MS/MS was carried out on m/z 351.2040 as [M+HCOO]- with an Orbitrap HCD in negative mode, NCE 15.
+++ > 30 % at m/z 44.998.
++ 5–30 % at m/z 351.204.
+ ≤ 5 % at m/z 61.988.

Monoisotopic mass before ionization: 306.2056. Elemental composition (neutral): C16H26N4O2. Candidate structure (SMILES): CC1CCCC(C(=O)N2CCCC(O)(Cn3ccnn3)C2)C1.
